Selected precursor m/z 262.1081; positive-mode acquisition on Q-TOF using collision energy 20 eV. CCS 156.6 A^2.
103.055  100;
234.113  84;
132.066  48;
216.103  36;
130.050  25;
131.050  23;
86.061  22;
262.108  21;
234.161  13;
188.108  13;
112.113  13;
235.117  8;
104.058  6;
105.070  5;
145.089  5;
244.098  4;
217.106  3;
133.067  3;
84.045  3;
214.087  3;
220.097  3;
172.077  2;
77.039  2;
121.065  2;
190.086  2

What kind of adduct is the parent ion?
[M+H]+
What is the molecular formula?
C14H15NO4
Which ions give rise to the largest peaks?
234.113 C13H16NO3+; 216.103 C13H14NO2+; 132.066 C5H10NO3+; 130.050 C5H8NO3+; 103.055 C8H7+
Putative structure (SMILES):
O=C(O)C1COCCN1C(=O)C1Cc2ccccc21
